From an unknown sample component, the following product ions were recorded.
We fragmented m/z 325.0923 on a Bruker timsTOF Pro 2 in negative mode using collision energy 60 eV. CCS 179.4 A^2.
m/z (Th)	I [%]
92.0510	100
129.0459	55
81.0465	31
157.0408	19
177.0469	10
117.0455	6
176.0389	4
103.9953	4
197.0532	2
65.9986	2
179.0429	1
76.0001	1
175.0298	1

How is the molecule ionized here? [M-H]-. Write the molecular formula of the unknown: C14H13F3N4O2. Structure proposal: c1(C(=O)NCC(F)(F)F)ccc(NC(=O)c2cn[nH]c2C)cc1.
